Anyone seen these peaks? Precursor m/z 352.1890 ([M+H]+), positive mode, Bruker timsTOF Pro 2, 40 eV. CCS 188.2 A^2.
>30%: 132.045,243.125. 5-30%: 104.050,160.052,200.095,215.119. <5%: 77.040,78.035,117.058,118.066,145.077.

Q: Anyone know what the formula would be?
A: C18H21N7O
Q: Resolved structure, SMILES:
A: Cn1nnc2ccc(C(=O)N3CCCC3Cn3cc(C4CC4)nn3)cc21
